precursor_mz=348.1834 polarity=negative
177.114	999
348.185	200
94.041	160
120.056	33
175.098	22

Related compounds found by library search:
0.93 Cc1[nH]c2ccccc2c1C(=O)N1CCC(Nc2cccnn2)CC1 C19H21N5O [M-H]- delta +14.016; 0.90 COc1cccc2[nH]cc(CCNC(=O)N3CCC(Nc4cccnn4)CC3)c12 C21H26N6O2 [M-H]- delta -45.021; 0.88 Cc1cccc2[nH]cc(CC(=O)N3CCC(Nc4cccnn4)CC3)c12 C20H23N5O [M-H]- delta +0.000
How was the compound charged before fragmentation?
[M-H]-
What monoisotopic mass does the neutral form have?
349.1903
From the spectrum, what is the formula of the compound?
C20H23N5O
Can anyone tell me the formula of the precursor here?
C20H22N5O-
Interpreted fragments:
177.114 C9H13N4-; 120.056 C6H6N3-; 94.041 C4H4N3-
What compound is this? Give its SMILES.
CCc1cccc2c(C(=O)N3CCC(Nc4cccnn4)CC3)c[nH]c12
Which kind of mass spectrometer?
Bruker timsTOF Pro 2
Energy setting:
40 eV
CCS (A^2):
189.6
